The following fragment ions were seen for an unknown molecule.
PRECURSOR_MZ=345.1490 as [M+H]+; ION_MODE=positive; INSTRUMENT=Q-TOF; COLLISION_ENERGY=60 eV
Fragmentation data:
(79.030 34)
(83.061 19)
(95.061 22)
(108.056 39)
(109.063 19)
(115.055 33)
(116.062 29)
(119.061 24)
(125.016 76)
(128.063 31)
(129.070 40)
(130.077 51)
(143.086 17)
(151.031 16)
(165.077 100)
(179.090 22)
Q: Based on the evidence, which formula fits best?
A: C18H21ClN4O
Q: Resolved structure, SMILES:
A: CNC(=O)c1ccc(N2CCC(C)(c3cccc(Cl)c3)CC2)nn1
